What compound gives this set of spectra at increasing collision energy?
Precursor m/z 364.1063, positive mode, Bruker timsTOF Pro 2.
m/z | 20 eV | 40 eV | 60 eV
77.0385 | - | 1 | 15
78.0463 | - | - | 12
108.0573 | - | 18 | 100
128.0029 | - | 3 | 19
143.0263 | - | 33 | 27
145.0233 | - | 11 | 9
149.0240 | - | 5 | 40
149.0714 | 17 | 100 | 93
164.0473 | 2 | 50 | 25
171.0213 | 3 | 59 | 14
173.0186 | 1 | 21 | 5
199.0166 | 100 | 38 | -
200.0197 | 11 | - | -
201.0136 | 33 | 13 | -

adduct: [M+H]+
formula: C17H18ClN3O4
smiles: COc1ccc(C(NC(=O)c2cc(C3CC3)n(C)n2)C(=O)O)cc1Cl
